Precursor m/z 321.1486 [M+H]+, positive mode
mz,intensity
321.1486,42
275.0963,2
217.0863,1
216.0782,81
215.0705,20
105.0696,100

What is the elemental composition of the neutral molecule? C21H20O3
Assign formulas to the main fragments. 216.0782 C13H12O3+; 215.0705 C13H11O3+; 105.0696 C8H9+
Going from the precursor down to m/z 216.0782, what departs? C8H9
Groups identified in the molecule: benzene ring
Putative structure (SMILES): Cc1cccc(COc2cc(C)cc3oc(=O)c4c(c23)CCC4)c1
MS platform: Orbitrap ID-X
Energy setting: 30% (normalized)
